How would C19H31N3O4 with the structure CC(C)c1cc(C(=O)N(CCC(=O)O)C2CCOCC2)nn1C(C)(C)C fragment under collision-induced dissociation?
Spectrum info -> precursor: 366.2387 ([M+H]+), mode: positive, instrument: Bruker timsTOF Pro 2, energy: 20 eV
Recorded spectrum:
137.0718 (8, C7H9N2O+), 193.1345 (9, C11H17N2O+), 208.1087 (18, C10H14N3O2+), 226.1193 (44, C10H16N3O3+), 238.1195 (17, C11H16N3O3+), 292.1669 (9, C15H22N3O3+), 310.1766 (100, C15H24N3O4+), 366.2391 (35, C19H32N3O4+)
